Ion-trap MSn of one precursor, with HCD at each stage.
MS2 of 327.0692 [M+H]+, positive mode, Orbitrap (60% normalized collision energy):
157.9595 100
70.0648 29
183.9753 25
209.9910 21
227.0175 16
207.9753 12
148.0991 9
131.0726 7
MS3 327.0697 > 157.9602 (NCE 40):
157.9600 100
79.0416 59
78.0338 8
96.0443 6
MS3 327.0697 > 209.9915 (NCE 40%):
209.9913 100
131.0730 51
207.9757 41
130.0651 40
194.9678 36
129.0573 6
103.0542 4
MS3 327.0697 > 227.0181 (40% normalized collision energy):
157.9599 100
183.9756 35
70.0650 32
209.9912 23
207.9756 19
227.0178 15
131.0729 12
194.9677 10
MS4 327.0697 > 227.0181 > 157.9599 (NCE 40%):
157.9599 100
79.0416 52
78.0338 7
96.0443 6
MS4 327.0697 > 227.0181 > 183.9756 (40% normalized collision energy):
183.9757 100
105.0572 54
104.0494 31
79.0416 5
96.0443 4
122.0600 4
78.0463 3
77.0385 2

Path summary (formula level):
C14H20BrN2O2+ -(C9H15NO2)-> C5H5BrN+
C14H20BrN2O2+ -(C5H11NO2)-> C9H9BrN+
C14H20BrN2O2+ -(C5H8O2)-> C9H12BrN2+ -(C4H7N)-> C5H5BrN+
C14H20BrN2O2+ -(C5H8O2)-> C9H12BrN2+ -(C2H5N)-> C7H7BrN+
Question: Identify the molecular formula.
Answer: C14H19BrN2O2
Question: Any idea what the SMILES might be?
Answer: CC(C)(C)OC(=O)N1CCCC1c1cncc(Br)c1
